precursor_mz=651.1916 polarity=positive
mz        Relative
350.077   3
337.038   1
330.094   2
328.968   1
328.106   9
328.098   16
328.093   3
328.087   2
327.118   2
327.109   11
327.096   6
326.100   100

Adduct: [2M+H]+
Formula: C14H19N3O2S2
Instrument: Bruker timsTOF Pro 2
Collision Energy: 40 eV
Ccs: 240.9
